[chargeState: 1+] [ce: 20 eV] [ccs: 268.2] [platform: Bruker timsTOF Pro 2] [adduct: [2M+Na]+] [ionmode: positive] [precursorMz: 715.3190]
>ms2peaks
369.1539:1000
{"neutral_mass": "346.1641", "formula": "C17H22N4O4", "precursor_ion": "C34H44N8NaO8+"}
